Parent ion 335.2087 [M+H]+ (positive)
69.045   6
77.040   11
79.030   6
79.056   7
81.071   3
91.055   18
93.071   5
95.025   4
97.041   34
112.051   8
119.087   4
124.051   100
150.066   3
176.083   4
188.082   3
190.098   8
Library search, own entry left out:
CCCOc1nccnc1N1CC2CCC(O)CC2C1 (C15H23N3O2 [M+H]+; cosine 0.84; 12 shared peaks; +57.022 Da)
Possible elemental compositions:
C14H27FN4O4 (-0.6 ppm), C10H26N10OS (+0.7 ppm), C17H26N4O3 (+2.8 ppm), C17H34O2S2 (+4.2 ppm), C10H23FN10O2 (+7.4 ppm); 19 CHNOPSFCl formulas within 10 ppm
Elemental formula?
C17H26N4O3
Compute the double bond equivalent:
7
Predicted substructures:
amide; piperidine
Which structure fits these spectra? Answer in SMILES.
N1(c2nccnc2OC(C)C)CCC(C2OCCC2C(N)=O)CC1
Record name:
(2R,3S)-2-{1-[3-(propan-2-yloxy)pyrazin-2-yl]piperidin-4-yl}oxolane-3-carboxamide
Instrument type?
Bruker timsTOF Pro 2
Which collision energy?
60 eV
CCS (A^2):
177.5
